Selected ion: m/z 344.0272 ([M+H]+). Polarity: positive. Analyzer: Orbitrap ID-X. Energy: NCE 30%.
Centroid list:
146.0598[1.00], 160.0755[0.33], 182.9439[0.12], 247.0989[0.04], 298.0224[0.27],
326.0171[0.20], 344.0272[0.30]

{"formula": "C17H14BrNO2", "smiles": "CN1C(=O)C(CC(=O)c2ccc(Br)cc2)c2ccccc21"}
